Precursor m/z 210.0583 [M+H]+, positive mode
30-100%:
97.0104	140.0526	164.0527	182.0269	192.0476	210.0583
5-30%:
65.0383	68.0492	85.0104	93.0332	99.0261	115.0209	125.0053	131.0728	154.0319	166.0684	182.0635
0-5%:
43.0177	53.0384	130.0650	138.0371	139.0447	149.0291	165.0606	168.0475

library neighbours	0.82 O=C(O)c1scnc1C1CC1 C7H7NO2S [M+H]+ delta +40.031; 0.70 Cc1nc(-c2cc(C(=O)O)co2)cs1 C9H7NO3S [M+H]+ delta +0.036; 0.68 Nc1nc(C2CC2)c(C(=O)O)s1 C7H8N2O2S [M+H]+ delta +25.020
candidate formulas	C10H11NO2S (-0.1 ppm), C8H5F2N5 (-1.3 ppm), C5H12ClN5S (+4.0 ppm)
formula	C10H11NO2S
neutral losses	H2O (water) to 192.0476; C2H4 (ethylene) to 182.0269; CH2O2 (formic acid (or H2O + CO)) to 164.0527
smiles	O=C(O)c1sc(C2CC2)nc1C1CC1
name	dicyclopropyl-1,3-thiazole-5-carboxylic acid
instrument	Orbitrap ID-X
collision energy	30% (normalized)
